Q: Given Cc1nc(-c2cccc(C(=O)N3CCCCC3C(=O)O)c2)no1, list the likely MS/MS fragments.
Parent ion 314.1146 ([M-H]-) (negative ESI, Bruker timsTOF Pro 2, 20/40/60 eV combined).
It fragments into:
83.0240 12
116.0377 2
130.0537 3
159.0564 10
197.0716 2
199.0878 11
201.1032 18
226.0984 100
228.1137 21
270.1253 8
314.1143 31
CCS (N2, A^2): 185.2
